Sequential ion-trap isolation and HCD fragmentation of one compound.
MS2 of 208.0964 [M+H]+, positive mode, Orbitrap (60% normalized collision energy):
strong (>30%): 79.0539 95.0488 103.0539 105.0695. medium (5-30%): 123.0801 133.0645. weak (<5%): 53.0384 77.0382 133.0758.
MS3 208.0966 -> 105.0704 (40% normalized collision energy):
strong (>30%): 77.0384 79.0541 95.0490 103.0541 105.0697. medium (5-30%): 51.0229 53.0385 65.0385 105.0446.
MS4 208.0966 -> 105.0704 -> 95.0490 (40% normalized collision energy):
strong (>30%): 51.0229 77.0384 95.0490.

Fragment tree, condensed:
C11H14NO3+ -(C3H5NO3)-> C8H9+
1. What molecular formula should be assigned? C11H13NO3
2. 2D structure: Cc1cc(C)cc(C(=O)NCC(=O)O)c1
3. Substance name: 3,5-dimethylbenzoic acid glycine
